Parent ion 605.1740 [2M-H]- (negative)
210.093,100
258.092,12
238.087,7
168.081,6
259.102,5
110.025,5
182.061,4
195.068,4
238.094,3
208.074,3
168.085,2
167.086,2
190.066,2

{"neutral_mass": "303.0907", "formula": "C16H14FNO4", "fragments": "238.087 C15H12NO2-, 110.025 C5H4NO2-", "smiles": "O=C(O)c1coc(C(=O)NCC2(c3ccccc3F)CC2)c1", "name": "5-({[1-(2-fluorophenyl)cyclopropyl]methyl}carbamoyl)furan-3-carboxylic acid", "instrument": "Bruker timsTOF Pro 2", "collision_energy": "60 eV", "ccs": "245.7"}
